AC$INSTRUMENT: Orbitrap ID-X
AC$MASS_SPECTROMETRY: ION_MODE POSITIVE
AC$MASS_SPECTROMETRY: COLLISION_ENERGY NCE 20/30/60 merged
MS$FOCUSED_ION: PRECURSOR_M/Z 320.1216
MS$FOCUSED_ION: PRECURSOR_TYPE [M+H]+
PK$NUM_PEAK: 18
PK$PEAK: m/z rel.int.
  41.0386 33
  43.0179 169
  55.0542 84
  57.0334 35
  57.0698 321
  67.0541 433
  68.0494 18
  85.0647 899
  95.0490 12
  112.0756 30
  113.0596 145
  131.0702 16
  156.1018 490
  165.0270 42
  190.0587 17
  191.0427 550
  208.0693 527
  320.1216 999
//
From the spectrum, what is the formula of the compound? C13H16F3N3O3
Best-matching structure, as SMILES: C(=O)(NCCn1nc(C(F)(F)F)ccc1=O)C1CCOCC1
